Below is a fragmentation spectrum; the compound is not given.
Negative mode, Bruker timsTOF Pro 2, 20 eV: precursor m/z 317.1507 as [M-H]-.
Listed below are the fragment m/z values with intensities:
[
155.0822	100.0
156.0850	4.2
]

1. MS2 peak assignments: 155.0822 C7H11N2O2-
2. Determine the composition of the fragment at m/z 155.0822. C7H11N2O2-
3. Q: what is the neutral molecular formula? C17H22N2O4
4. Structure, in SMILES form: CN1CCC(C(=O)NCC(C)(C(=O)O)c2ccccc2)CC1=O
